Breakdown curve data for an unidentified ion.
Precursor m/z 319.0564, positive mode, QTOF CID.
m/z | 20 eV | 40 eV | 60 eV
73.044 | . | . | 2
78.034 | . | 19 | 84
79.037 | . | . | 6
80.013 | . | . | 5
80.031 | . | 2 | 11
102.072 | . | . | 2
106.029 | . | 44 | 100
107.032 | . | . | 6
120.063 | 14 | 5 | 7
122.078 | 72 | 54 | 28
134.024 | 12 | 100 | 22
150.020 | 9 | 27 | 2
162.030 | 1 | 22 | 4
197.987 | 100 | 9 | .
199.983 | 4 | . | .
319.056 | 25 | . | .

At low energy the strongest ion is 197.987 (C7H4NO4S+), but at high energy 106.029 (C6H4NO+) outgrows it.
Question: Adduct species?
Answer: [M+H]+
Question: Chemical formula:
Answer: C12H12F2N2O4S
Question: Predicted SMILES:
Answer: O=c1[nH]c2ccc(S(=O)(=O)N3CCCC3C(F)F)cc2o1
